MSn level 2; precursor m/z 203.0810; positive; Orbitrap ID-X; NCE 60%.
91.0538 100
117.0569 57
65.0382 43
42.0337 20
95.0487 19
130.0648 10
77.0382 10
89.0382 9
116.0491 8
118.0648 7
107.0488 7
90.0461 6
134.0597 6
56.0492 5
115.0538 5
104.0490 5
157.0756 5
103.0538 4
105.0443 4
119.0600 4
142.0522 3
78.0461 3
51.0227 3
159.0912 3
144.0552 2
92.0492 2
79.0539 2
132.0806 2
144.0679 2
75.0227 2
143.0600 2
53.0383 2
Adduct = [M+H]+
Neutral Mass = 202.0742
Formula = C11H10N2O2
Neutral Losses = CH2O2 (formic acid (or H2O + CO)) to 157.0756
Diagnostic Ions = 77.0382 = phenyl
Rdbe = 8
Groups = carboxylic acid; benzene ring; pyrazole
Smiles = Cc1ccnn1-c1ccc(C(=O)O)cc1
